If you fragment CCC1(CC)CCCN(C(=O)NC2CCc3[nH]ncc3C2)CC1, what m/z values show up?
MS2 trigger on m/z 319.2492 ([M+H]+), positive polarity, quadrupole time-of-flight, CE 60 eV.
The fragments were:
77.0389 13, 80.0499 13 C5H6N+, 81.0451 14 C4H5N2+, 81.0577 5 C5H7N+, 83.0861 6 C6H11+, 84.0826 7 C5H10N+, 93.0577 5 C6H7N+, 94.0656 54 C6H8N+, 95.0858 4 C7H11+, 97.1018 5 C7H13+, 98.0598 4 C5H8NO+, 98.0969 7, 104.0500 8 C7H6N+, 105.0452 3 C6H5N2+, 106.0529 9 C6H6N2+, 121.0765 100 C7H9N2+, 126.0923 4 C7H12NO+, 126.1284 13 C8H16N+, 156.1752 15 C10H22N+, 164.0825 9 C8H10N3O+
